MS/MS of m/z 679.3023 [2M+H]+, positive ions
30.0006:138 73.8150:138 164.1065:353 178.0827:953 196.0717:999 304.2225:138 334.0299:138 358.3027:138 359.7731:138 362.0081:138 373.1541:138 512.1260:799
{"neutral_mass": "339.1471", "formula": "C20H21NO4", "rdbe": "11", "groups": "carboxylic acid, amide, methoxy, benzene ring", "smiles": "c1ccc2c(c1)C(C(=O)NC(CC(=O)O)c1cccc(OC)c1)CC2", "instrument": "Bruker timsTOF Pro 2", "collision_energy": "60 eV", "ccs": "251.2"}
